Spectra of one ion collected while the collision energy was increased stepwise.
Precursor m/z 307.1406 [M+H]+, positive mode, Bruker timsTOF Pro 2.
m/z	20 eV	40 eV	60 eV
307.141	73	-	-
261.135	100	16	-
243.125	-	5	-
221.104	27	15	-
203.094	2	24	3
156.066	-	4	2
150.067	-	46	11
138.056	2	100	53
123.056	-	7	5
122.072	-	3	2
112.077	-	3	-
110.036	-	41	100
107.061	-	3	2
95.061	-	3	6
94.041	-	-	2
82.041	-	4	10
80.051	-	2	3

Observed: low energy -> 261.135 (C13H17N4O2+) base peak; high energy -> 110.036 (C4H4N3O+) base peak.
1. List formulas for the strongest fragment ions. 261.135 C13H17N4O2+; 221.104 C10H13N4O2+; 203.094 C10H11N4O+; 150.067 C7H8N3O+; 138.056 C7H8NO2+; 110.036 C4H4N3O+; 82.041 C3H4N3+
2. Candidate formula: C14H18N4O4
3. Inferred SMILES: CC(C)c1cc(C(=O)Nc2cnn(C(C)(C)C(=O)O)c2)no1
